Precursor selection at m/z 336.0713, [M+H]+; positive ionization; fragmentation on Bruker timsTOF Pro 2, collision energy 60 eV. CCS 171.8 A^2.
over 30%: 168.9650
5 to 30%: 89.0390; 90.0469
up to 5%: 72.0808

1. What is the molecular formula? C15H18BrN3O
2. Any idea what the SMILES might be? CC(CNC(=O)Cc1ccc(Br)cc1)Cn1ccnc1
